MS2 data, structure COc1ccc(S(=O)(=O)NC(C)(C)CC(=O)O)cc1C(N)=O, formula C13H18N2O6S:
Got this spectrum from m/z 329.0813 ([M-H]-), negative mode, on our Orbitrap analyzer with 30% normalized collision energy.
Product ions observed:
41.9981 14
186.0224 46
229.0282 100
269.0594 3
329.0804 2
